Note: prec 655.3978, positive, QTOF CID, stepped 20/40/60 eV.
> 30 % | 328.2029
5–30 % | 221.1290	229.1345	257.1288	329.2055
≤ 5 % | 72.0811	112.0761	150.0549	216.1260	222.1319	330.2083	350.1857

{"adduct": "[2M+H]+", "formula": "C19H25N3O2", "precursor_ion": "C38H51N6O4+", "fragments": "328.2029 C19H26N3O2+; 257.1288 C15H17N2O2+; 229.1345 C14H17N2O+; 221.1290 C12H17N2O2+; 150.0549 C8H8NO2+", "groups": "amide, aniline nitrogen, nitrile, benzene ring, pyrrolidine", "smiles": "N#CC1CCCC(Nc2cccc(OCC(=O)N3CCCC3)c2)C1"}
